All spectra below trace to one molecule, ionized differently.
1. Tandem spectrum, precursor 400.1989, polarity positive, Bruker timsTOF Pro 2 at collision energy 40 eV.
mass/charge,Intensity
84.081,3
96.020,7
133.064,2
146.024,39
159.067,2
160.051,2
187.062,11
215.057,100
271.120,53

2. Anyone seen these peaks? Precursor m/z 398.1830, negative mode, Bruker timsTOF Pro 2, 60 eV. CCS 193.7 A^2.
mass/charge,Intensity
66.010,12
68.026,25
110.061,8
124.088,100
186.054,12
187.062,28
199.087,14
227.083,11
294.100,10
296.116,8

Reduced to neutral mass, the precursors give 399.1916 from 400.1989 as [M+H]+; 399.1903 from 398.1830 as [M-H]-.
Based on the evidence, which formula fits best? C20H25N5O4
Major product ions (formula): from the [M+H]+ precursor, 271.120 C14H15N4O2+, 215.057 C10H7N4O2+, 187.062 C9H7N4O+, 146.024 C8H4NO2+, 96.020 C3H2N3O+
Which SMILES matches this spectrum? C1CCCN(C(=O)c2cccc(NC(=O)c3ncn(C(C)(C)C)n3)c2)C1C(=O)O
